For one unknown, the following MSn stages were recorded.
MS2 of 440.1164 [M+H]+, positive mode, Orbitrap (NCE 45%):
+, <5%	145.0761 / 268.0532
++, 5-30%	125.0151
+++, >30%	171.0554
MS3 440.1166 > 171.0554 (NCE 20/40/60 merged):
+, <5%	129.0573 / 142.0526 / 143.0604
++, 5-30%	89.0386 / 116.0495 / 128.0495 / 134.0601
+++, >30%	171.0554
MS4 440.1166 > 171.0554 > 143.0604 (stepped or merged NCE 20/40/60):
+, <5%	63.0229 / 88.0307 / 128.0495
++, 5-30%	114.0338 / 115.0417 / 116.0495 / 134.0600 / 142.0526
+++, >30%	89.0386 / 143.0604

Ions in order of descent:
C26H19ClN3O2+ -(C16H12ClNO)-> C10H7N2O+ -(CO)-> C9H7N2+
formula	C26H18ClN3O2
smiles	O=C(Nc1ccc2ncccc2c1)C(=O)c1cn(Cc2ccc(Cl)cc2)c2ccccc12
name	Entasobulin
